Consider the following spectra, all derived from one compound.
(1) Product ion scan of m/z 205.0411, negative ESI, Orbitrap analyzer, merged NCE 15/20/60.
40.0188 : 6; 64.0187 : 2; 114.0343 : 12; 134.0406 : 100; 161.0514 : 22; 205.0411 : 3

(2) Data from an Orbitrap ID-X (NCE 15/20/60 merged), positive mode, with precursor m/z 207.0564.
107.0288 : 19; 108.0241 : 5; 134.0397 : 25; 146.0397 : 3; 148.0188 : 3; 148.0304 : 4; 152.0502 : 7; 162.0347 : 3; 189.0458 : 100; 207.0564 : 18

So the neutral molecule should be 206.0484 from 205.0411 as [M-H]-; 206.0491 from 207.0564 as [M+H]+.
{"formula": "C10H7FN2O2", "fragments": "from the [M+H]+ precursor, 189.0458 C10H6FN2O+; 146.0397 C9H5FN+; 107.0288 C7H4F+", "smiles": "O=C(O)c1cc(F)ccc1-n1cccn1", "name": "5-FLUORO-2-(1H-PYRAZOL-1-YL)BENZOIC ACID"}
